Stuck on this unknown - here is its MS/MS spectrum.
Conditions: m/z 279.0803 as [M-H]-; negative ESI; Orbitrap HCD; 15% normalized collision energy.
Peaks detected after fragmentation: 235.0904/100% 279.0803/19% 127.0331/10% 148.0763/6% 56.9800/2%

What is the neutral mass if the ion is [M-H]-? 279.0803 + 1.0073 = 280.0876 Da.
Accurate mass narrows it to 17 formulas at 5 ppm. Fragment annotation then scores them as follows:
C11H18FO5P 0.0 ppm, 84%
C12H18ClFO4 -0.7 ppm, 93%
C7H17N6O2PS +1.6 ppm, 16%
C13H16N2O3S -2.1 ppm, 100%
C7H15F3N2O6 -2.3 ppm, 84%
Scoring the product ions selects C13H16N2O3S (mass error -2.1 ppm, RDBE 7).
Fragment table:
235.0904 C12H15N2OS-, loss of carbon dioxide (CO2)
127.0331 C5H7N2S-, loss of C8H8O3
Substructures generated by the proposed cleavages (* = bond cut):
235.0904 *c1csc(CCNC(=O)C2CC=CCC2)n1
127.0331 *NCCc1nc(*)cs1
Spectrum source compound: C(=O)(O)c1csc(CCNC(=O)C2CC=CCC2)n1, C13H16N2O3S.
